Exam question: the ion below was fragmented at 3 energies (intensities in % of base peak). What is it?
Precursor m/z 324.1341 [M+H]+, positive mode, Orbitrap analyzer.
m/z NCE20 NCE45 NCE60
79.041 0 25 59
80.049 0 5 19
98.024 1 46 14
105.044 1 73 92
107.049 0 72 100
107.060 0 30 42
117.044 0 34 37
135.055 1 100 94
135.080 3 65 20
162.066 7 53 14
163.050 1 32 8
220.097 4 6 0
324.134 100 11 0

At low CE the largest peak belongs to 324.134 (C18H18N3O3+); by high CE, 107.049 (C7H7O+) is largest.
Question: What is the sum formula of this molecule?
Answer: C18H17N3O3
Question: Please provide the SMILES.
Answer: CCOc1ccc(CC(=O)Nc2cc(-c3cccnc3)no2)cc1
Question: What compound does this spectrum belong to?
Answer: 2-(4-ETHOXYPHENYL)-N-[3-(PYRIDIN-3-YL)-1,2-OXAZOL-5-YL]ACETAMIDE
